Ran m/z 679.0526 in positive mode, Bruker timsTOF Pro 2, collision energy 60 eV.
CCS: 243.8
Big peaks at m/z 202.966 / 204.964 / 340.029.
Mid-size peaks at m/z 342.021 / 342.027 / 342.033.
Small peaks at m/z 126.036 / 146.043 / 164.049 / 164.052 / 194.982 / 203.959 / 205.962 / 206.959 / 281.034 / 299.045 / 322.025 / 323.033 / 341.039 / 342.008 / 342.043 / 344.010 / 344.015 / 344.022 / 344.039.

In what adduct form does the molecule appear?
[2M+H]+
Neutral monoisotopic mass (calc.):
339.0241
Based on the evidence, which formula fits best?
C13H13Cl2F2NO3
Enter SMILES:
COc1cc(Cl)c(C(=O)N2CCC(O)(C(F)F)C2)cc1Cl
What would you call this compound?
1-(2,5-dichloro-4-methoxybenzoyl)-3-(difluoromethyl)pyrrolidin-3-ol
